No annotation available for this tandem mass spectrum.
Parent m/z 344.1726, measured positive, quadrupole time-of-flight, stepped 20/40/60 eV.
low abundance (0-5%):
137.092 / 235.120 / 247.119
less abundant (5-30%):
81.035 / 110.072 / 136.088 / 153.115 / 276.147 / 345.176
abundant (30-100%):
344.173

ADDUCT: [M+H]+
NEUTRAL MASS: 343.1644
FRAGMENTS: 276.147 C13H18N5O2+; 247.119 C12H15N4O2+; 153.115 C7H13N4+; 136.088 C7H10N3+; 110.072 C5H8N3+; 81.035 C5H5O+
FORMULA: C17H21N5O3
SMILES: CC(NC(=O)C1CC(=O)N(Cc2ccco2)C1)c1nnc2n1CCC2
